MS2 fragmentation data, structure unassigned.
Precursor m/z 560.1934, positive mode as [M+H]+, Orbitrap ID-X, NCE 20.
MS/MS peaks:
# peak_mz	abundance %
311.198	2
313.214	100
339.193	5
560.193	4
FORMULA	C26H31Cl2N7O3
SMILES	n1cnc(Nc2ccc(N3CCN(CC)CC3)cc2)cc1N(C)C(=O)Nc1c(Cl)c(OC)cc(OC)c1Cl
NAME	Infigratinib
